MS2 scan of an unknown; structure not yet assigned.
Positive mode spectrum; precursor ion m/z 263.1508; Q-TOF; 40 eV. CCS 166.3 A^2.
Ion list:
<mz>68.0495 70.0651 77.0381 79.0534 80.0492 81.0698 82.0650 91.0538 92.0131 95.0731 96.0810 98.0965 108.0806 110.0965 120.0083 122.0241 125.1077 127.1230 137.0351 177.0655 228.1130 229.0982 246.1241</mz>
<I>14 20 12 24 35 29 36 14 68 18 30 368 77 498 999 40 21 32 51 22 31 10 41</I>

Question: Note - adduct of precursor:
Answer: [M+H]+
Question: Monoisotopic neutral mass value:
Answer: 262.1430
Question: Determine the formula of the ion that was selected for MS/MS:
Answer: C13H19N4O2+
Question: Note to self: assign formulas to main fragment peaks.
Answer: 120.0083 C6H2NO2+, 110.0965 C7H12N+, 98.0965 C6H12N+
Question: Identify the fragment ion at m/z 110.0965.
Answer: C7H12N+
Question: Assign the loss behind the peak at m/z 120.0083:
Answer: C7H17N3
Question: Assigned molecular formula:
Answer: C13H18N4O2
Question: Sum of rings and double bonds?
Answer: 7
Question: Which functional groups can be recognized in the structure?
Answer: amide; secondary amine; pyrrolidine
Question: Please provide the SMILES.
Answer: NC(=O)c1ccc(C(=O)NC2(C3CCNC3)CC2)[nH]1
